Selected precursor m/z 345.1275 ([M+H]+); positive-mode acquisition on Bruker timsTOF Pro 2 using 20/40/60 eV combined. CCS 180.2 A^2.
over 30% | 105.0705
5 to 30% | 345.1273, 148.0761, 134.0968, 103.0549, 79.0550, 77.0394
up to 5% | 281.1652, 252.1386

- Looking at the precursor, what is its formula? C18H21N2O3S+
- Which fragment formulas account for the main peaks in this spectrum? 148.0761 C9H10NO+, 105.0705 C8H9+, 77.0394 C6H5+
- Product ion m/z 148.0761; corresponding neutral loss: C9H11NO2S
- Which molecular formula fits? C18H20N2O3S
- Canonical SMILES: Cc1cccc(CS(=O)(=O)NCC(C)c2nc3ccccc3o2)c1
